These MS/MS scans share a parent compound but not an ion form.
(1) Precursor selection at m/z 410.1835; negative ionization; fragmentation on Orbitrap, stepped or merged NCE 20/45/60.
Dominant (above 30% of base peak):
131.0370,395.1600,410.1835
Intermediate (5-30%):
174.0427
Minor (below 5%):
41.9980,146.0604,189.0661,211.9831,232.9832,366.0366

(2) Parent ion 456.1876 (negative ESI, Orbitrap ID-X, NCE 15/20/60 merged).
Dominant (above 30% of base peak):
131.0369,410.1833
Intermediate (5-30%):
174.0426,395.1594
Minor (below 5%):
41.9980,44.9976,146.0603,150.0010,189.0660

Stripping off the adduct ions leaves 411.1908 from 410.1835 as [M-H]-; 411.1894 from 456.1876 as [M+HCOO]-.
Q: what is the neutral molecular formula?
C21H25N5O4
Annotate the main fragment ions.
from the [M-H]- precursor, 395.1600 C20H21N5O4-
Report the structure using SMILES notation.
COc1ccc2cc(C(=O)NC3CCN(c4cn(C)c(=O)n(C)c4=O)CC3)[nH]c2c1
